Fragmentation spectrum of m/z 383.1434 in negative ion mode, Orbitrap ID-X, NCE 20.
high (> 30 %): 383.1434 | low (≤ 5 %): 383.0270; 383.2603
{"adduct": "[M-H]-", "neutral_mass": "384.1508", "candidate_formulas": "C21H24N2O3S (-0.2 ppm), C9H24F4N8S2 (+1.4 ppm), C11H20ClF3N10 (-1.6 ppm), C15H25N6O2PS (+2.5 ppm), C14H18F6N6 (+2.5 ppm); 58 CHNOPSFCl formulas within 5 ppm", "formula": "C21H24N2O3S"}
